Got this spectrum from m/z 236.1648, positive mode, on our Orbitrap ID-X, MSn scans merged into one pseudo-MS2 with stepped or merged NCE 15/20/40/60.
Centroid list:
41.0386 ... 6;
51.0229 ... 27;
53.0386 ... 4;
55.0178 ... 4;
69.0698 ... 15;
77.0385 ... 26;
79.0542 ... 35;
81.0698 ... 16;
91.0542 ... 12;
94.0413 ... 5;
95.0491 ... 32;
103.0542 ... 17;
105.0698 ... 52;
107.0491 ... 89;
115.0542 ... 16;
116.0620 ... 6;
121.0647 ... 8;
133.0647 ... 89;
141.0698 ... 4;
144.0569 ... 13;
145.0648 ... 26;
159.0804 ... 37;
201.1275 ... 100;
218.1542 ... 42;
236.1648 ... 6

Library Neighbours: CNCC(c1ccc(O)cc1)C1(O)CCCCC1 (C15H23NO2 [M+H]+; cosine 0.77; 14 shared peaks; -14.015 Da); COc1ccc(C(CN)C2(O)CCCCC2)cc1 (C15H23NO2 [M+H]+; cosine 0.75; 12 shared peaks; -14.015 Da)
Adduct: [M+H]+
Formula: C14H21NO2
Fragments: 218.1542 C14H20NO+, 201.1275 C14H17O+, 133.0647 C9H9O+, 107.0491 C7H7O+, 105.0698 C8H9+
Class: Alcohols and polyols
Smiles: NCC(c1ccc(O)cc1)C1(O)CCCCC1
